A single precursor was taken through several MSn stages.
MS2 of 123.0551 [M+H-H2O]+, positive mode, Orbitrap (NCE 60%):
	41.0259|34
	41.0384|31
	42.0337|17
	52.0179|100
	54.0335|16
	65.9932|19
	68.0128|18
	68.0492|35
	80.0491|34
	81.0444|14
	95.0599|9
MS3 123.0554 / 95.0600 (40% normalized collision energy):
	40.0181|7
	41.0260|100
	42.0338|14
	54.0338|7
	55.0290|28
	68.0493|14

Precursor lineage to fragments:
C6H7N2O+, minus CO gives C5H7N2+
Formula	C6H8N2O2
Smiles	c1nc(CC)[nH]c1C(=O)O
Name	2-Ethyl-1H-imidazole-4-carboxylic acid
